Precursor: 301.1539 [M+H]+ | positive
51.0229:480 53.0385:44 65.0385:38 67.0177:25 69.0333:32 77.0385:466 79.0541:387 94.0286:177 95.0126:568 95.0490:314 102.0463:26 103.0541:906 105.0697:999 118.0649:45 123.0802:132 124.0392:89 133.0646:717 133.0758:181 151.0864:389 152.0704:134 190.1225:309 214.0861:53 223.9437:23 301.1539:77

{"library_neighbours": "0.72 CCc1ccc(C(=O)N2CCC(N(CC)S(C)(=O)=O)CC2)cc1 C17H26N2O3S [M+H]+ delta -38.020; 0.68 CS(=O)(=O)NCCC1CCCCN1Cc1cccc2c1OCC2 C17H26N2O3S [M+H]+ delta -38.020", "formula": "C17H20N2O3", "precursor_ion": "C17H21N2O3+", "rdbe": "9", "smiles": "Cc1ccc(C(=O)NCCCNC(=O)c2ccco2)cc1C", "instrument": "Orbitrap ID-X, MSn scans merged into one pseudo-MS2", "collision_energy": "stepped or merged NCE 20/30/40/60"}
